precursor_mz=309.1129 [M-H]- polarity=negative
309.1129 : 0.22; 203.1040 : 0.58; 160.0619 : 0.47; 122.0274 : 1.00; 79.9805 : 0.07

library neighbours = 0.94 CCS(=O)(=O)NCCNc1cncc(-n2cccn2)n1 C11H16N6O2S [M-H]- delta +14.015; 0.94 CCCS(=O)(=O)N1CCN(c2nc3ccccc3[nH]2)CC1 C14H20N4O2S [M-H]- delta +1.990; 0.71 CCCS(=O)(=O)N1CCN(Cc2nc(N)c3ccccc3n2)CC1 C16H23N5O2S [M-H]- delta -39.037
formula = C12H18N6O2S
precursor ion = C12H17N6O2S-
fragments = 203.1040 C9H11N6-, 160.0619 C7H6N5-, 122.0274 C3H8NO2S-, 79.9805 H2NO2S-
smiles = CCCS(=O)(=O)NCCNc1ccc(-n2cccn2)nn1
instrument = Orbitrap ID-X
collision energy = 30% (normalized)
